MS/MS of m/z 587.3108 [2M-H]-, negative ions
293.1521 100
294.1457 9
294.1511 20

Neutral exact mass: 294.1580
Deduce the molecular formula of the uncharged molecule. C15H22N2O4
Instrument: Bruker timsTOF Pro 2
CE: 20 eV
CCS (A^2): 252.9
